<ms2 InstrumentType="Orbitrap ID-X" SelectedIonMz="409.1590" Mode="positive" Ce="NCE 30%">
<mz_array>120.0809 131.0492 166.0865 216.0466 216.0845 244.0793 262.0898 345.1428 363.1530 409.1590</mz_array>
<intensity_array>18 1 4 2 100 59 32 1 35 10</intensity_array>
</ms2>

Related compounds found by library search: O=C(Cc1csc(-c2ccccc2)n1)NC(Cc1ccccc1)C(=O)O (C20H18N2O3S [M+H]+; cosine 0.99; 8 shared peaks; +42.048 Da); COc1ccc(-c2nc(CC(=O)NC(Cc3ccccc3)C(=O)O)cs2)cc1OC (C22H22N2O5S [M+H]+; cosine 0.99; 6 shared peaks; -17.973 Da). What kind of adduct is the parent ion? [M+H]+. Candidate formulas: C23H24N2O3S (+2.4 ppm), C13H28ClF2N4O4P (+3.1 ppm), C21H21FN6S (-3.7 ppm); 88 CHNOPSFCl formulas within 5 ppm. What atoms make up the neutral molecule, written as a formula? C23H24N2O3S. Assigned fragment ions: 363.1530 C22H23N2OS+; 244.0793 C14H14NOS+; 216.0845 C13H14NS+. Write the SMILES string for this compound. CC(C)c1ccc(-c2nc(CC(=O)NC(Cc3ccccc3)C(=O)O)cs2)cc1.
